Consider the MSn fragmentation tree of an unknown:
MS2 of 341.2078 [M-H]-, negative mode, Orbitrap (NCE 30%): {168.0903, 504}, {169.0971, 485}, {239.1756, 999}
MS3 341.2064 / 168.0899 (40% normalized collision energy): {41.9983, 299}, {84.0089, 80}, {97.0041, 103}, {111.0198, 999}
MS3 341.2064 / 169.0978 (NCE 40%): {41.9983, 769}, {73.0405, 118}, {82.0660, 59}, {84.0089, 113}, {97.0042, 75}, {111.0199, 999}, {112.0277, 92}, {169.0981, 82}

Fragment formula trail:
C17H29N2O5-, minus C9H17O3 gives C8H12N2O2-
C17H29N2O5-, minus C9H16O3 gives C8H13N2O2-
Q: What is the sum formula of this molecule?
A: C17H30N2O5
Q: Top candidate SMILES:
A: CCOC(=O)C1OC1C(=O)NC(CC(C)C)C(=O)NCCC(C)C
Q: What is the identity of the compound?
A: Aloxistatin
